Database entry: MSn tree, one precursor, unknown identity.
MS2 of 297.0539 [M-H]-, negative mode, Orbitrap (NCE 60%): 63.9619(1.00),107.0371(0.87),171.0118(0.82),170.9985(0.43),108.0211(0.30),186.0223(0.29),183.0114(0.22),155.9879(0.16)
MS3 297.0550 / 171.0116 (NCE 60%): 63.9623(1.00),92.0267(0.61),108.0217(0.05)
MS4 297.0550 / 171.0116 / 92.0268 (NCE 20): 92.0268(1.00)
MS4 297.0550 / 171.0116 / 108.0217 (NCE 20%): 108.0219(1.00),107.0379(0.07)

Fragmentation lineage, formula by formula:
C12H13N2O5S-, minus C5H6N2O2 gives C7H7O3S-, minus CH3O2S gives C6H4O-
Which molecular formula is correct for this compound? C12H14N2O5S. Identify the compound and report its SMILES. COc1ccc(S(=O)(=O)NC2CCC(=O)NC2=O)cc1.
